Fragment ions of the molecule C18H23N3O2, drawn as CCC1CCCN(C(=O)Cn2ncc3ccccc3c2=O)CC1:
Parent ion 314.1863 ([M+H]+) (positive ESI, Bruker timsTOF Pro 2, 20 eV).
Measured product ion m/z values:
128.1437 (321, C8H18N+), 159.0555 (431, C9H7N2O+), 187.0508 (999, C10H7N2O2+), 314.1871 (138, C18H24N3O2+)
Ion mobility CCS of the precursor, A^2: 172.2
